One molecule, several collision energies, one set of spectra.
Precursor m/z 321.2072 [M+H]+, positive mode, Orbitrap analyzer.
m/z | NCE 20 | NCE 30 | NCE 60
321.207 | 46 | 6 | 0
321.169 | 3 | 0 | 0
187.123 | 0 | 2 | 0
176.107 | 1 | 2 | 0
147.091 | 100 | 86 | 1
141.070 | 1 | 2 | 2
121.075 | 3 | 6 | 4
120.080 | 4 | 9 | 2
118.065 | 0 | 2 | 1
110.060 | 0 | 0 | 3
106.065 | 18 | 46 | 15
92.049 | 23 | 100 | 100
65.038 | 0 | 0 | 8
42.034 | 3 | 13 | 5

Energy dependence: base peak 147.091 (C9H11N2+) at low CE -> 92.049 (C6H6N+) at high CE.
{"fragments": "147.091 C9H11N2+, 106.065 C7H8N+, 92.049 C6H6N+, 42.034 C2H4N+", "formula": "C20H24N4", "smiles": "CC(C)(C)c1nc2ccccc2n1C1CN(Cc2cccnc2)C1"}
